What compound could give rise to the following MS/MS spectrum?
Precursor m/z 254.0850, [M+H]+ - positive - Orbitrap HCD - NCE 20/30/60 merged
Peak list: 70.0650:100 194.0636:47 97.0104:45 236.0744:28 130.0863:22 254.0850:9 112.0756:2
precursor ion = C12H16NO3S+
diagnostic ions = 70.0650 = pyrrolinium (proline/pyrrolidine immonium)
formula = C12H15NO3S
smiles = O=C(O)CC1CCCN1C(=O)Cc1ccsc1
